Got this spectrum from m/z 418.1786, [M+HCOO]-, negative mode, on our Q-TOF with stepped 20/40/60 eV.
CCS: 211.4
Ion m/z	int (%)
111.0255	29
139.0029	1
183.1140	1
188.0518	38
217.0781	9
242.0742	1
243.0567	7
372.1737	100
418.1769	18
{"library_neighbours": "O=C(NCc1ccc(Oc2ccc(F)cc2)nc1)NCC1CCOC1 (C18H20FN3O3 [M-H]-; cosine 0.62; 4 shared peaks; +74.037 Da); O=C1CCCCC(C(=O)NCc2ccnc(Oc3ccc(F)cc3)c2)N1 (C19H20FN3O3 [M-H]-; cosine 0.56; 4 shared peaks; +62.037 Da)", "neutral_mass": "373.1802", "formula": "C20H24FN3O3", "fragments": "372.1737 C20H23FN3O3-; 188.0518 C11H7FNO-; 111.0255 C6H4FO-", "smiles": "CC1(C)CC(NC(=O)NCc2ccc(Oc3ccc(F)cc3)nc2)CCO1"}
